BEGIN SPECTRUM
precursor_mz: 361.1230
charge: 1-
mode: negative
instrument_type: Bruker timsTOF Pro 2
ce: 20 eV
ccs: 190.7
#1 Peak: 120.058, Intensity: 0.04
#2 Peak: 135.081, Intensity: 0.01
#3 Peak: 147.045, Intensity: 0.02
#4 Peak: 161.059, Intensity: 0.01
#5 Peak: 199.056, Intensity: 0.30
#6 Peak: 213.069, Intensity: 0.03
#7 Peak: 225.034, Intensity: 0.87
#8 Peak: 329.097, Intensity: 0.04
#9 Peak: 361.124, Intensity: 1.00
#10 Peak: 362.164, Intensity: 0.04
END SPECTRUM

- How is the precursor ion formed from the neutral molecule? [M-H]-
- Candidate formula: C18H22N2O4S
- RDB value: 9
- Structural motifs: amide; methoxy; sulfonamide; benzene ring
- SMILES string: COc1ccc(C)cc1CC(=O)Nc1cc(S(N)(=O)=O)cc(C)c1C
